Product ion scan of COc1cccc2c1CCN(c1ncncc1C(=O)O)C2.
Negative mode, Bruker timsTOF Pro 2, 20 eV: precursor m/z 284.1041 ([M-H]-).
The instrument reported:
minor, below 5%: 94.0411 [C4H4N3-]	208.0886 [C13H10N3-]
moderate, 5-30%: 79.0301 [C4H3N2-]	145.0528 [C9H7NO-]	160.0761 [C10H10NO-]	225.0908
major, above 30% of base peak: 240.1145 [C14H14N3O-]
CCS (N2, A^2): 236.3
